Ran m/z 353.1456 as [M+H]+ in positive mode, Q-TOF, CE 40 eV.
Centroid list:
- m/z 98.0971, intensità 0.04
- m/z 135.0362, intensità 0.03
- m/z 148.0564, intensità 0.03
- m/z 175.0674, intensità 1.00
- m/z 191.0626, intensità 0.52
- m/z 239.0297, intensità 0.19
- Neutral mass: 352.1369
- State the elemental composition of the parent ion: C16H22FN4O2S+
- Fragment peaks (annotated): 239.0297 C10H8FN2O2S+; 175.0674 C10H8FN2+; 98.0971 C6H12N+
- Which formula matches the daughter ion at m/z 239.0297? C10H8FN2O2S+
- Product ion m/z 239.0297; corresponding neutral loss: C6H14N2
- What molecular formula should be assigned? C16H21FN4O2S
- Compute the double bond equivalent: 8
- Substructures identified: secondary amine, sulfonamide, benzene ring, pyrrolidine, pyrazole, aryl fluoride
- Structure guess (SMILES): CNCC1CCCN1S(=O)(=O)c1ccc(-n2cc(C)cn2)c(F)c1
